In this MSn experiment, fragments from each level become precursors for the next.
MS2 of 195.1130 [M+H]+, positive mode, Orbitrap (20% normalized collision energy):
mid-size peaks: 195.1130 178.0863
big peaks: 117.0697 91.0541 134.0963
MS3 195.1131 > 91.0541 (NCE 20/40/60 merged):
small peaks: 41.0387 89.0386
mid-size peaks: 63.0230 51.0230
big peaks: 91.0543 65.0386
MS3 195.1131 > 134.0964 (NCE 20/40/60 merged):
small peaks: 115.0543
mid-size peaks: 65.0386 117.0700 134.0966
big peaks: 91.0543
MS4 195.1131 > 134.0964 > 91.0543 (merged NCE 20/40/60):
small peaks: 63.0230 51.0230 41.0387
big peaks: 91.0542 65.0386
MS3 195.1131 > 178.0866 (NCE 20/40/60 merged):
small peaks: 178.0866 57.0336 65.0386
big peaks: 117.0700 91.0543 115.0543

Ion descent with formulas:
C10H15N2O2+ -(C3H8N2O2)-> C7H7+
C10H15N2O2+ -(CH3NO2)-> C9H12N+ -(C2H5N)-> C7H7+
C10H15N2O2+ -(H3N)-> C10H12NO2+
Identify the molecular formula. C10H14N2O2
Suggested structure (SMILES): NC(=O)OCC(N)Cc1ccccc1
Any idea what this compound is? Solriamfetol
